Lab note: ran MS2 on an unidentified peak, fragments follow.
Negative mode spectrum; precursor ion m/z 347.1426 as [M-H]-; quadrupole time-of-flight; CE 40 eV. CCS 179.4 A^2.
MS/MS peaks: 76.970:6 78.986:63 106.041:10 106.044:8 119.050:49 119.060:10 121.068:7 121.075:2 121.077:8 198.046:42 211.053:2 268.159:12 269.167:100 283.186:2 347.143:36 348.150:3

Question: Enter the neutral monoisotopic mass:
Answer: 348.1508
Question: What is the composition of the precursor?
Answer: C18H23N2O3S-
Question: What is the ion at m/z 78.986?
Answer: CH3O2S-
Question: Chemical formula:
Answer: C18H24N2O3S
Question: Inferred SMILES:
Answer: c1cc(NC(C)CCc2ccc(O)cc2)cc(NS(C)(=O)=O)c1C
